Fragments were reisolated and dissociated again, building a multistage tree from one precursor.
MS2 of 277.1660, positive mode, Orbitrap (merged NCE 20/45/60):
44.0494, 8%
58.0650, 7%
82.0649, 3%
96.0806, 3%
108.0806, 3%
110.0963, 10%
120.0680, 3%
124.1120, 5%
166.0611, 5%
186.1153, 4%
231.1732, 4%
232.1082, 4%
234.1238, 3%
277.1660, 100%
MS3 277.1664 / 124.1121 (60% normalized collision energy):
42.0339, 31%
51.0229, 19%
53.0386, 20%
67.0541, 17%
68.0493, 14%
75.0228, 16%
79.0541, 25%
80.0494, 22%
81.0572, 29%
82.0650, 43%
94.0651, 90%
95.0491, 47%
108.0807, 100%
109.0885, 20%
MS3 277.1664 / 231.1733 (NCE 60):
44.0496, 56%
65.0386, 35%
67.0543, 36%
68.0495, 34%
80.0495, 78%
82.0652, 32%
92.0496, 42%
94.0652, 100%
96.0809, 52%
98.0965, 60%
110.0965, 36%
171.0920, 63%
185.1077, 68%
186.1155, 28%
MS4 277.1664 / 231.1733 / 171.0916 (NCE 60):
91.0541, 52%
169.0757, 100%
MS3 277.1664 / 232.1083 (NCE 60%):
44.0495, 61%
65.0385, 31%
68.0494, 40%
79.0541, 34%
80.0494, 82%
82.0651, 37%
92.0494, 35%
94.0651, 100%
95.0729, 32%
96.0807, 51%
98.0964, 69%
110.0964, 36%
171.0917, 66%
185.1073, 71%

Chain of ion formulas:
C14H21N4O2+, minus C6H7N3O2 gives C8H14N+
C14H21N4O2+, minus NO2 gives C14H21N3+, minus C3H10N gives C11H11N2+
C14H21N4O2+, minus C2H7N gives C12H14N3O2+
- The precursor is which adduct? [M+H]+
- Neutral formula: C14H20N4O2
- Assigned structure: Cc1nc(N2CC3CCN(C)CC3C2)ccc1[N+](=O)[O-]
